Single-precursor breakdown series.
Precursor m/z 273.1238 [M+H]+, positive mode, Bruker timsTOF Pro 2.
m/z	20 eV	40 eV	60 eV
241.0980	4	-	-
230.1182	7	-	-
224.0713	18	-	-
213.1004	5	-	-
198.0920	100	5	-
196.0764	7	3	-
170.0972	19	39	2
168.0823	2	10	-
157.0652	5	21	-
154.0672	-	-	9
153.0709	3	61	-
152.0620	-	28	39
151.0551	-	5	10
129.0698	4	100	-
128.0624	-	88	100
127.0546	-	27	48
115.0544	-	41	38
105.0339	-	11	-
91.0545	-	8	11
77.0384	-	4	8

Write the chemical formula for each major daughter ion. 224.0713 C14H10NO2+; 198.0920 C13H12NO+; 170.0972 C12H12N+; 168.0823 C12H10N+; 153.0709 C12H9+; 152.0620 C12H8+; 115.0544 C9H7+; 91.0545 C7H7+. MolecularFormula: C15H16N2O3. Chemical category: Organoheterocyclic compounds > Diazines. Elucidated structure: COC(=O)C1=C(C)NC(=O)NC1C=Cc1ccccc1.
